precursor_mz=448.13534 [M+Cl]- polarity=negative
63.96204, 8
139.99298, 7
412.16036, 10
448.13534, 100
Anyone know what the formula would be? C23H27NO4S. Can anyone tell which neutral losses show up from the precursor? ClH (hydrogen chloride) to 412.16036. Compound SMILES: CC1(CNC(=O)c2cccc(S(=O)(=O)Cc3ccccc3)c2)CCOC1C1CC1. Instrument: Orbitrap ID-X. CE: NCE 15/20/60 merged.
